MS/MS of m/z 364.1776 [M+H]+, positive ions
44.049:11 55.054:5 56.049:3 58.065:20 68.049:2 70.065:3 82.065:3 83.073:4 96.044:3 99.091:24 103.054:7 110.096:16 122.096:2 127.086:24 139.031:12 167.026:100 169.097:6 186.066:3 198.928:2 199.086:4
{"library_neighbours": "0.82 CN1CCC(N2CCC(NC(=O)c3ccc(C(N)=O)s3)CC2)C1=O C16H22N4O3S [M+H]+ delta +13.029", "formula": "C19H26ClN3O2", "smiles": "Cc1cc(Cl)c(C(=O)NC2CCN(C3CCN(C)C3=O)CC2)cc1C", "instrument": "Orbitrap ID-X", "collision_energy": "NCE 60"}
